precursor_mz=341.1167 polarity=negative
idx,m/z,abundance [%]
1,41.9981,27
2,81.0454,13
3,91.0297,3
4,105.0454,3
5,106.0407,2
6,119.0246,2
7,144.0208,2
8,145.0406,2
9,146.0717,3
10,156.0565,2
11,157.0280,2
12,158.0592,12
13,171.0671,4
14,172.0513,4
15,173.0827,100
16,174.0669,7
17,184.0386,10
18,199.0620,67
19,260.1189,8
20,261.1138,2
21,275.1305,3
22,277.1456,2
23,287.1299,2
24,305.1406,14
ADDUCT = [M+Cl]-
NEUTRAL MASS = 306.1481
CANDIDATE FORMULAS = C17H22O5 (+1.9 ppm), C10H19F5N4O (-2.0 ppm), C18H18N4O (-2.5 ppm), C12H23ClF4N2 (-4.2 ppm), C15H27FOS2 (-4.7 ppm); 14 CHNOPSFCl formulas within 5 ppm
FORMULA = C18H18N4O
FRAGMENTS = 305.1406 C18H17N4O-, 199.0620 C10H7N4O-, 173.0827 C9H9N4-, 81.0454 C4H5N2-, 41.9981 CNO-
NEUTRAL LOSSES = ClH (hydrogen chloride) to 305.1406
DIAGNOSTIC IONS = 41.9981 = cyanate
SMILES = Cc1ccc(C)c(C(=O)Nc2ccc(-n3ccnc3C)nc2)c1
INSTRUMENT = Orbitrap ID-X
COLLISION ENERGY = NCE 60
